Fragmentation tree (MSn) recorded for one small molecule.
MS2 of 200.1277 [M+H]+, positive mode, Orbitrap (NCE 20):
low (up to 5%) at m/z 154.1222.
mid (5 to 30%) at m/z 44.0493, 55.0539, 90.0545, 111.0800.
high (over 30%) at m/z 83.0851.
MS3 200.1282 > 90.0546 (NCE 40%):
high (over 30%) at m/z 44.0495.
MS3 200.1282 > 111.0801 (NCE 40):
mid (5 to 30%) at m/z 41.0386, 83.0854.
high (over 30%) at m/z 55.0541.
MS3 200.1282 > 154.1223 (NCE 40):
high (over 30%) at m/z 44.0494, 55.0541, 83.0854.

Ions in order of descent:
C10H18NO3+ -(C7H10O)-> C3H8NO2+
C10H18NO3+ -(C3H7NO2)-> C7H11O+
C10H18NO3+ -(CH2O2)-> C9H16NO+
Question: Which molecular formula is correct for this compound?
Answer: C10H17NO3
Question: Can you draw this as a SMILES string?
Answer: CC(NC(=O)C1CCCCC1)C(=O)O
